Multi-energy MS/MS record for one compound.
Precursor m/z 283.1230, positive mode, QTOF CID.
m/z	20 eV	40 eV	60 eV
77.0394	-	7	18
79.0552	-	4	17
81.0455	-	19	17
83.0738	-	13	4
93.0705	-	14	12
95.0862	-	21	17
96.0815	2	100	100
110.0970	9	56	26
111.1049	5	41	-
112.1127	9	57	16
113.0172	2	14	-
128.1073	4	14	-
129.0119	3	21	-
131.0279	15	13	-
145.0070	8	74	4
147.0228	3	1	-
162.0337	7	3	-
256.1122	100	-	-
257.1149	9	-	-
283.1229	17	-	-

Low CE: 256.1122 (C11H18N3O2S+) most intense. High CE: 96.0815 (C6H10N+) most intense.
Fragmented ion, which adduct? [M+H]+. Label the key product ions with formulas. 256.1122 C11H18N3O2S+; 145.0070 C4H5N2O2S+; 131.0279 C4H7N2OS+; 129.0119 C4H5N2OS+; 113.0172 C4H5N2S+; 112.1127 C7H14N+; 111.1049 C7H13N+; 110.0970 C7H12N+. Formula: C12H18N4O2S. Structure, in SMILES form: Cc1ncc(S(=O)(=O)NC2(C#N)CCCC(C)C2)[nH]1.
